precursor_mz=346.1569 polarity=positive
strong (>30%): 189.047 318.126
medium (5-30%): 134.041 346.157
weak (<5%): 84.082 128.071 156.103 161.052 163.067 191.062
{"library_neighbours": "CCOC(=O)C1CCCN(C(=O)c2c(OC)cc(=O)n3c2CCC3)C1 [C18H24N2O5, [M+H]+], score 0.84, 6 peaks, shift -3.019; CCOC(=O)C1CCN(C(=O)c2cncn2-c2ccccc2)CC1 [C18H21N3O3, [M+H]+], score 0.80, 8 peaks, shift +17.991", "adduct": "[M+H]+", "neutral_mass": "345.1489", "formula": "C18H20FN3O3", "groups": "ester; amide; benzene ring; piperidine; imidazole; aryl fluoride", "smiles": "CCOC(=O)C1CCCN(C(=O)c2cncn2-c2ccc(F)cc2)C1", "instrument": "Bruker timsTOF Pro 2", "collision_energy": "40 eV", "ccs": "179.4"}
